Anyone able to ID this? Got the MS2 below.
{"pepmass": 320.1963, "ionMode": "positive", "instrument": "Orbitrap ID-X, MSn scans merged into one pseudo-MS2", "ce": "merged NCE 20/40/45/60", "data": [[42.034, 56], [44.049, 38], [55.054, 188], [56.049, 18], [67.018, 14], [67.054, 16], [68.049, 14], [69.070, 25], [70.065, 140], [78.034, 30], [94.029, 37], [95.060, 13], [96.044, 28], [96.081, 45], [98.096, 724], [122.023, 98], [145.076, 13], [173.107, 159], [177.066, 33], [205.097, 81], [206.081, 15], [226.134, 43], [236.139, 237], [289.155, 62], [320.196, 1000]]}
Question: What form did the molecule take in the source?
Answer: [M+H]+
Question: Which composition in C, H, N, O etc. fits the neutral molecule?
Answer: C17H25N3O3
Question: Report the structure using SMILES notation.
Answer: CN1CCC(NC(=O)c2ccnc(OC3CCOCC3)c2)CC1
